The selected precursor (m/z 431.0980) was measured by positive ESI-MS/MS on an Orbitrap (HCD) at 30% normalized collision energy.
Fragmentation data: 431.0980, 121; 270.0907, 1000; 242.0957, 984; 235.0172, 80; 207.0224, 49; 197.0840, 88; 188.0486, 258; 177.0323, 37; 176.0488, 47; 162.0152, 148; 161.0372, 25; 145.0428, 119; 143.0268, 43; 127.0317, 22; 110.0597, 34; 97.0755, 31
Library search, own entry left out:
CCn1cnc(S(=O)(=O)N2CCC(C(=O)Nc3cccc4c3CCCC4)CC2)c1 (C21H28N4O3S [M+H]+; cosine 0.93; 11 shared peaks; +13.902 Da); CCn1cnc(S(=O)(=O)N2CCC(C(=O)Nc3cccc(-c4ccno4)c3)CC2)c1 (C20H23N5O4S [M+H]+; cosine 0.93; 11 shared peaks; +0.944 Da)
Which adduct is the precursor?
[M+H]+
Empirical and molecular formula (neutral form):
C15H22N6O3S3
Predicted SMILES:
CCSc1nnc(NC(=O)C2CCN(S(=O)(=O)c3cn(CC)cn3)CC2)s1
Give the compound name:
1-[(1-ETHYL-1H-IMIDAZOL-4-YL)SULFONYL]-N-[5-(ETHYLSULFANYL)-1,3,4-THIADIAZOL-2-YL]PIPERIDINE-4-CARBOXAMIDE
